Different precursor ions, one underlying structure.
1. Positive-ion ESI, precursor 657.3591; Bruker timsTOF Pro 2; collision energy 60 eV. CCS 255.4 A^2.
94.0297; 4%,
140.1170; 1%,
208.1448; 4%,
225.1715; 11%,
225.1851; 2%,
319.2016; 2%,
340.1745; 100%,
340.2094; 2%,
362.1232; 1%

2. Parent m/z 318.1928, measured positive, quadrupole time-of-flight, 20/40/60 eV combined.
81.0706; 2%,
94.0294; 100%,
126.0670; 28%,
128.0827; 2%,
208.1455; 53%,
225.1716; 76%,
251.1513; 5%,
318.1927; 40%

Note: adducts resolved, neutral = 317.1849 from 657.3591 as [2M+Na]+; 317.1855 from 318.1928 as [M+H]+.
Chemical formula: C16H23N5O2. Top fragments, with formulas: from the [M+H]+ precursor, 251.1513 C12H19N4O2+; 225.1716 C11H21N4O+; 208.1455 C11H18N3O+; 126.0670 C5H8N3O+; 94.0294 C5H4NO+. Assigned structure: Cn1nc(CC2CCCCC2NC(=O)c2cc[nH]c2)n(C)c1=O.
